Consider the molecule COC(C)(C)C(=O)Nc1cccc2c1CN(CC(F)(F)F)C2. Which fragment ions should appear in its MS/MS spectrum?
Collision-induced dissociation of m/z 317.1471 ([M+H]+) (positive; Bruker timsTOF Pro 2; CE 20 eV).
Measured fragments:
30-100%	285.121 317.148
5-30%	73.065 174.092 206.118 217.096 257.126
0-5%	186.092 215.079 283.106 315.132
